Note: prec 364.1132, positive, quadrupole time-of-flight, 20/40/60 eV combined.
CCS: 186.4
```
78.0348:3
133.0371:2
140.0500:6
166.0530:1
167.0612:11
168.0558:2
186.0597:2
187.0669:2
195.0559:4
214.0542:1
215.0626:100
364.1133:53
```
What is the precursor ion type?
[M+H]+
Neutral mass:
363.1053
Write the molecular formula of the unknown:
C17H18FN3O3S
Which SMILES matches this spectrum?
O=C(NCC1CCS(=O)(=O)C1)c1cccnc1Nc1ccccc1F
What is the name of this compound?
N-[(1,1-dioxo-1lambda6-thiolan-3-yl)methyl]-2-[(2-fluorophenyl)amino]pyridine-3-carboxamide
